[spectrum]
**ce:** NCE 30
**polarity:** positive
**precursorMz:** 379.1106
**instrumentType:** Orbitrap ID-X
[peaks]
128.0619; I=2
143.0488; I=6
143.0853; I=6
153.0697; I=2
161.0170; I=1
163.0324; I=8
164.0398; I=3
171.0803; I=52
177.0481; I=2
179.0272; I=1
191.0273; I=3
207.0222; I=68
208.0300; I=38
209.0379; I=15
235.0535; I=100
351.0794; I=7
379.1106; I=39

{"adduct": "[M+H]+", "formula": "C21H18N2O3S", "groups": "carboxylic acid, thioether, benzene ring, imidazole", "smiles": "O=C(O)Cn1c(SCCOc2cccc3ccccc23)nc2ccccc21"}
